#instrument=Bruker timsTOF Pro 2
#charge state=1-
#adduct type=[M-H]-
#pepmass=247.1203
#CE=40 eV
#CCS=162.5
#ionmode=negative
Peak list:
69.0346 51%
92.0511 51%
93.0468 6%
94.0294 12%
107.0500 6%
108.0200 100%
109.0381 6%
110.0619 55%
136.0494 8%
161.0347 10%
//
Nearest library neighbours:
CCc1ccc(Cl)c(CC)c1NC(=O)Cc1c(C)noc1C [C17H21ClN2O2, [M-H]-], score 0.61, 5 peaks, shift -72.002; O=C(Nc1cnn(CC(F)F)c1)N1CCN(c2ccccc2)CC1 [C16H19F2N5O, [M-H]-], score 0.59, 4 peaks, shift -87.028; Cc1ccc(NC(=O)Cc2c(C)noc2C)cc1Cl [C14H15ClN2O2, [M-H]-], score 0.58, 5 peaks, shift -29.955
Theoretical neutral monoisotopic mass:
248.1273
Empirical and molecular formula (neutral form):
C12H16N4O2
Fragment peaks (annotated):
136.0494 C6H6N3O-; 109.0381 C5H5N2O-; 108.0200 C4H2N3O-; 94.0294 C5H4NO-
Compound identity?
2-(3,5-dimethyl-1,2-oxazol-4-yl)-N-(1-ethyl-1H-pyrazol-4-yl)acetamide
Elucidated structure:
CCn1cc(NC(=O)Cc2c(C)noc2C)cn1
